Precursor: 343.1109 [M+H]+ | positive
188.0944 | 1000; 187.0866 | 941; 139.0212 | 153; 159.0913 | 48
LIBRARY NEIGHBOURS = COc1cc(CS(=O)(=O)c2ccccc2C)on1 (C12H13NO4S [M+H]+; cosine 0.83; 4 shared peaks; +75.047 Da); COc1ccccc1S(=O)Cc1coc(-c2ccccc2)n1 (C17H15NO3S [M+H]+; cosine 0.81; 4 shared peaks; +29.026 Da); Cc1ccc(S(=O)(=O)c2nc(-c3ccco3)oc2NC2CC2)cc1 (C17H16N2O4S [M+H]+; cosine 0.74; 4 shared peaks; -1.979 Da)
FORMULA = C18H18N2O3S
FRAGMENTS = 188.0944 C11H12N2O+; 187.0866 C11H11N2O+; 159.0913 C10H11N2+; 139.0212 C7H7OS+
RDBE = 11
SMILES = Cc1ccc(S(=O)(=O)Cc2nc3cc(C)c(C)cc3[nH]c2=O)cc1
INSTRUMENT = Orbitrap ID-X
COLLISION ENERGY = 30% (normalized)
